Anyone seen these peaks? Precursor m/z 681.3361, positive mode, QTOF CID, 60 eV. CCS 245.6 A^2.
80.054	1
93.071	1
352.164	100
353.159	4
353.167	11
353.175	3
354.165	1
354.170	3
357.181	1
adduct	[2M+Na]+
formula	C18H23N3O3
fragments	352.164 C18H23N3NaO3+
smiles	COc1ccc(CCC(=O)N2CCCC(c3nc(C)no3)C2)cc1
